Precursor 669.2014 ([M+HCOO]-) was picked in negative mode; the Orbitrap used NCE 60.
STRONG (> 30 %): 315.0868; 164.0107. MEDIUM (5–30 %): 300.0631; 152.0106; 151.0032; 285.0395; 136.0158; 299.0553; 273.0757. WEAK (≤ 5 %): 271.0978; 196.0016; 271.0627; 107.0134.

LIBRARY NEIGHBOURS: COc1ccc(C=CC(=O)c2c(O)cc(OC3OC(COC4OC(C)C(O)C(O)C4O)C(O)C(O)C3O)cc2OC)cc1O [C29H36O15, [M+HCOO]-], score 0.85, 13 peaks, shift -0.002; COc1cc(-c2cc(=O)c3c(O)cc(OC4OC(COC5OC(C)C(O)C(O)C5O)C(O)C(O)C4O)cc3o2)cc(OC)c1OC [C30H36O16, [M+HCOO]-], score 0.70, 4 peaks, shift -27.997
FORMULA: C29H36O15
FRAGMENTS: 315.0868 C17H15O6-; 300.0631 C16H12O6-; 299.0553 C16H11O6-; 285.0395 C15H9O6-; 164.0107 C8H4O4-; 152.0106 C7H4O4-; 151.0032 C7H3O4-; 136.0158 C7H4O3-
CLASS: Phenylpropanoids and polyketides / Flavonoids
SMILES: COc1ccc(C2CC(=O)c3c(O)cc(OC4OC(COC5OC(C)C(O)C(O)C5O)C(O)C(O)C4O)cc3O2)cc1OC
NAME: Methyl hesperidin
